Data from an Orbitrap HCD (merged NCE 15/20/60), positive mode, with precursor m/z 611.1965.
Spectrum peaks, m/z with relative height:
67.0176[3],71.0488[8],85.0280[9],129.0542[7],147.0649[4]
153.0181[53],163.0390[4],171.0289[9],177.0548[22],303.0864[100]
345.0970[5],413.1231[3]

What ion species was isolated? [M+H]+
Elemental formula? C28H34O15
Chemical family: Flavonoids / Flavonoid glycosides
Biosynthetic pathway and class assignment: Shikimates and Phenylpropanoids > Flavonoids > Flavanones
Substructures: ketone, phenol, alcohol, methoxy, glycoside, benzene ring
Any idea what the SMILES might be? COc1ccc(C2CC(=O)c3c(O)cc(OC4OC(COC5OC(C)C(O)C(O)C5O)C(O)C(O)C4O)cc3O2)cc1O
What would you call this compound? hesperidin
Reported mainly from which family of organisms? Rutaceae
